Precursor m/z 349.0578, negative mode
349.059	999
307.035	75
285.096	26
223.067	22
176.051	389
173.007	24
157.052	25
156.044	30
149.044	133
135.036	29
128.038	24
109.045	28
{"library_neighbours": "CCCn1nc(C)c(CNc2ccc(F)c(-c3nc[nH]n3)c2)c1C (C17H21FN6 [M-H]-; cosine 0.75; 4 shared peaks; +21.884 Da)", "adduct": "[M-H]-", "candidate_formulas": "C16H18Cl2F2O2 (-0.3 ppm), C15H12F2N4O2S (+0.5 ppm), C10H16ClN6O4P (-2.4 ppm), C11H19N4O3PS2 (+4.2 ppm), C22H13ClF2 (-6.6 ppm); 132 CHNOPSFCl formulas within 10 ppm", "formula": "C15H12F2N4O2S", "smiles": "Cc1ccc(S(=O)(=O)Nc2cc(-c3nc[nH]n3)ccc2F)cc1F", "instrument": "Bruker timsTOF Pro 2", "collision_energy": "stepped 20/40/60 eV", "ccs": "185.3"}
